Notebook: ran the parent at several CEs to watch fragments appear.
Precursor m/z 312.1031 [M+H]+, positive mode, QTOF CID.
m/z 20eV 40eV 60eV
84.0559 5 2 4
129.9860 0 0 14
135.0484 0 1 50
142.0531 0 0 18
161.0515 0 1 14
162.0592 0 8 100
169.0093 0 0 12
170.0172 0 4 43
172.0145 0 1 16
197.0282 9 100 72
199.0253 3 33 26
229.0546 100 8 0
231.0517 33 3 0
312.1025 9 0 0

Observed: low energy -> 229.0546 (C10H11ClFN2O+) base peak; high energy -> 162.0592 (C9H7FN2+) base peak.
Interpreted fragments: 229.0546 C10H11ClFN2O+; 197.0282 C9H7ClFN2+; 170.0172 C8H6ClFN+; 162.0592 C9H7FN2+; 161.0515 C9H6FN2+; 129.9860 C5H2ClFN+. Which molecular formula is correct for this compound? C13H15ClFN5O. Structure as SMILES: COC1CC(c2nncn2C)N(c2ncc(Cl)cc2F)C1. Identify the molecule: 5-chloro-3-fluoro-2-[(2S,4R)-4-methoxy-2-(4-methyl-4H-1,2,4-triazol-3-yl)pyrrolidin-1-yl]pyridine.
